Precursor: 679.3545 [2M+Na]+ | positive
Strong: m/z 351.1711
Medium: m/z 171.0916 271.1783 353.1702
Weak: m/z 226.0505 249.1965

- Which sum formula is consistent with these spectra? C16H28N2O3S
- Calculate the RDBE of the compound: 4
- Structure, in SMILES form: S(C)(=O)(=O)C1CCCC(NC(=O)N2CC3CCCCC3C2)C1
- Name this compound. N-(3-methanesulfonylcyclohexyl)-octahydro-1H-isoindole-2-carboxamide
- Instrument: Bruker timsTOF Pro 2
- CE: 60 eV
- Collision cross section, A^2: 260.7
